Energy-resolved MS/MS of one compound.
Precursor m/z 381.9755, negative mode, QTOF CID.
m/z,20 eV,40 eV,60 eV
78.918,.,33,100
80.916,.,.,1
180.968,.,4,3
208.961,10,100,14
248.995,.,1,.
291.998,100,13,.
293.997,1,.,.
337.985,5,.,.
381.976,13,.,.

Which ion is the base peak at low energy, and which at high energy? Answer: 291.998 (C13H11BrNO2-) and 78.918 (Br-), respectively.
- Which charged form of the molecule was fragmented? [M-H]-
- Formula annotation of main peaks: 291.998 C13H11BrNO2-, 208.961 C9H6BrO-, 78.918 Br-
- Top-ranked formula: C15H14BrNO4S
- Canonical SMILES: Cc1c(C(=O)NC2(C(=O)O)CCSC2)oc2ccc(Br)cc12
